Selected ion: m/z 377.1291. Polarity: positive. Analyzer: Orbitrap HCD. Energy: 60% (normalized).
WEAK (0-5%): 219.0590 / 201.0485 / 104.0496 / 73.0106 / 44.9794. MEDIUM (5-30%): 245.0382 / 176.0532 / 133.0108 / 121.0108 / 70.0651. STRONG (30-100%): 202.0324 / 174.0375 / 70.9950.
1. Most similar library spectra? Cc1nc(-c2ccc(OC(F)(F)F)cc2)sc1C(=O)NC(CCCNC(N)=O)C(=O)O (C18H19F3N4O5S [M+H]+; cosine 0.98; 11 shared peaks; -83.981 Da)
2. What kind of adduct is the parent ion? [M+H]+
3. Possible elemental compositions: C15H27Cl2FO5 (-0.4 ppm), C17H20N4O4S (+3.4 ppm), C10H20F3N6O4P (-4.7 ppm); 65 CHNOPSFCl formulas within 5 ppm
4. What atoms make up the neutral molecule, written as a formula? C17H20N4O4S
5. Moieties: carboxylic acid, amide, urea, benzene ring, thiazole
6. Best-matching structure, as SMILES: Cc1nc(-c2ccccc2)sc1C(=O)NC(CCCNC(N)=O)C(=O)O
7. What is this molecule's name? EiM08-03954
